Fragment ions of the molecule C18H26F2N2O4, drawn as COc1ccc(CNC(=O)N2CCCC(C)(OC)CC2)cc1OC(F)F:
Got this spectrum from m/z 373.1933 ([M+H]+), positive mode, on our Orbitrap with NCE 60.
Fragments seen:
ions = [(44.0493, 0.08, "C2H6N+"), (55.0540, 0.53, "C4H7+"), (67.0539, 0.11, "C5H7+"), (68.0491, 0.05, "C4H6N+"), (70.0648, 0.17, "C4H8N+"), (81.0695, 0.04, "C6H9+"), (83.0851, 0.27, "C6H11+"), (93.0696, 0.05, "C7H9+"), (95.0852, 0.22, "C7H11+"), (96.0804, 0.09, "C6H10N+"), (110.0962, 0.09, "C7H12N+"), (112.1118, 0.21, "C7H14N+"), (125.0394, 0.16, "C7H6FO+"), (137.0595, 0.54, "C8H9O2+"), (138.0911, 0.12, "C8H12NO+"), (187.0565, 1.00, "C9H9F2O2+")]
